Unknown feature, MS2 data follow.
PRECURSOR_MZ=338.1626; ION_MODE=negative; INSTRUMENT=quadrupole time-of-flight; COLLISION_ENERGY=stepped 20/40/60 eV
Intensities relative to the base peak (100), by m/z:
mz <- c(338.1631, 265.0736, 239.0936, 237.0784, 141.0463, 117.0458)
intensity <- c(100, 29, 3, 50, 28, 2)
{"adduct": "[M-H]-", "formula": "C18H21N5O2", "rdbe": "11", "smiles": "CC(C)CNC(=O)CCc1nc2c(cnn2-c2ccccc2)c(=O)[nH]1", "name": "N-(2-methylpropyl)-3-{4-oxo-1-phenyl-1H,4H,5H-pyrazolo[3,4-d]pyrimidin-6-yl}propanamide"}
